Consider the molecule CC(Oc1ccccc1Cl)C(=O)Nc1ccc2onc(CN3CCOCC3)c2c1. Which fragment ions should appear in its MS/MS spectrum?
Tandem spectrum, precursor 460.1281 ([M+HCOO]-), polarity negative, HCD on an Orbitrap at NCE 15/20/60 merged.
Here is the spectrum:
```
126.995 | 136 C6H4ClO-;
144.045 | 124 C9H6NO-;
159.020 | 1000 C8H3N2O2-;
186.043 | 35;
242.025 | 23;
314.046 | 405;
414.122 | 437 C21H21ClN3O4-
```
